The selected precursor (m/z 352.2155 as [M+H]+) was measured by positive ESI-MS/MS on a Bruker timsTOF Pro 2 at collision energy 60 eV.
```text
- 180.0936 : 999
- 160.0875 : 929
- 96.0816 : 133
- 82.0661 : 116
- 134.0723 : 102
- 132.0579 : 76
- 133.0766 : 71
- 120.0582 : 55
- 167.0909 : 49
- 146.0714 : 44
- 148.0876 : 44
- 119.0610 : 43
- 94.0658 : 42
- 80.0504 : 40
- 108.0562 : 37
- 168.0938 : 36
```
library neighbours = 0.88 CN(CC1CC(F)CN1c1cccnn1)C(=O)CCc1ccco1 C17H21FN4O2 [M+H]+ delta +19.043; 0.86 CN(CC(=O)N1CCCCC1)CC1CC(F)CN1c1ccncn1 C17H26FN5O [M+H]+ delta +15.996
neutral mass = 351.2071
formula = C17H26FN5O2
precursor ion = C17H27FN5O2+
fragments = 180.0936 C9H11FN3+; 146.0714 C8H8N3+; 133.0766 C8H9N2+; 96.0816 C6H10N+; 82.0661 C5H8N+
smiles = CN(CC1CC(F)CN1c1ccncn1)C(=O)CNC(=O)C(C)(C)C
